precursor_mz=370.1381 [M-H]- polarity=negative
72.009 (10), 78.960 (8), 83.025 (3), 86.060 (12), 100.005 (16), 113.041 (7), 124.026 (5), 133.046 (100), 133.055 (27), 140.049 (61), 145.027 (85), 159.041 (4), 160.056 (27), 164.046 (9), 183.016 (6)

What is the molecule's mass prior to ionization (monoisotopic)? 371.1457. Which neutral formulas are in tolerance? C23H21N3S (-0.7 ppm), C17H20F3N3O3 (-0.8 ppm), C9H22ClF4N7O2 (-1.6 ppm), C11H21F3N7O2P (+2.0 ppm), C15H17F4N7 (-7.5 ppm); 82 CHNOPSFCl formulas within 10 ppm. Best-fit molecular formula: C17H20F3N3O3. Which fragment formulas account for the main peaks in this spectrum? 160.056 C10H7FN-, 145.027 C7H4F3-, 140.049 C10H6N-, 133.046 C9H6F-, 86.060 C4H8NO-. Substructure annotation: amide, urea, benzene ring, morpholine, trifluoromethyl. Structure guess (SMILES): O=C(NCC(=O)N1CCOCC1)NC1CC1c1ccccc1C(F)(F)F. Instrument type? Bruker timsTOF Pro 2. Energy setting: 60 eV. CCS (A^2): 185.3.
